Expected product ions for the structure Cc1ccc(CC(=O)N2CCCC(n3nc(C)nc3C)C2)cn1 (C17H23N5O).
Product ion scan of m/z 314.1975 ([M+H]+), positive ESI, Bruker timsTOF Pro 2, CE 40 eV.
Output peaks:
(84.081; 1000) (C5H10N+), (98.072; 99) (C4H8N3+), (106.066; 191) (C7H8N+), (134.061; 666) (C8H8NO+), (217.134; 212) (C13H17N2O+)
CCS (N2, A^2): 172.2
